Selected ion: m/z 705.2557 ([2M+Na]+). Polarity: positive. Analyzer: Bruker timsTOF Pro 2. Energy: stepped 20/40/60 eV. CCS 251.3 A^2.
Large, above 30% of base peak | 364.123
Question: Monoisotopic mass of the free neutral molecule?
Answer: 341.1340
Question: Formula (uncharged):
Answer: C19H17F2N3O
